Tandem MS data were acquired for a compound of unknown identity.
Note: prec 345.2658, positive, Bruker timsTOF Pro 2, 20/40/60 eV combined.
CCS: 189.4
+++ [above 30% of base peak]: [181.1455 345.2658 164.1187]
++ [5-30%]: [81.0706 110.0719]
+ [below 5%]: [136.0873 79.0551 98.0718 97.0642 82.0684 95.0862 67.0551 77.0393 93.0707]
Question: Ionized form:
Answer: [M+H]+
Question: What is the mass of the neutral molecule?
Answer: 344.2576
Question: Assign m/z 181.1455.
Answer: C9H17N4+
Question: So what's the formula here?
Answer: C20H32N4O
Question: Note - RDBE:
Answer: 7
Question: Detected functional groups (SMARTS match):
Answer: amide; piperidine
Question: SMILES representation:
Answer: Cn1cnnc1CC1CCN(C(=O)CC(C2CCC2)C2CCC2)CC1
